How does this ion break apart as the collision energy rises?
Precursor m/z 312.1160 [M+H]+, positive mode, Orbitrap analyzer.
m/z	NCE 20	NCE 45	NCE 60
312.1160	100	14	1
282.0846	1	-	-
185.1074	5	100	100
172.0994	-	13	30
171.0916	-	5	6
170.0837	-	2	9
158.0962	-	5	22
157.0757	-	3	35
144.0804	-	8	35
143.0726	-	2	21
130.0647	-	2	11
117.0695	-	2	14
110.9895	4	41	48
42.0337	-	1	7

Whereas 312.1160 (C17H18N3OS+) is the most intense fragment under gentle conditions, 185.1074 (C12H13N2+) prevails under harsh ones.
Fragments	185.1074 C12H13N2+; 172.0994 C11H12N2+; 157.0757 C10H9N2+; 130.0647 C9H8N+; 110.9895 C5H3OS+
Formula	C17H17N3OS
Smiles	Cn1nccc1-c1ccc(CCNC(=O)c2ccsc2)cc1
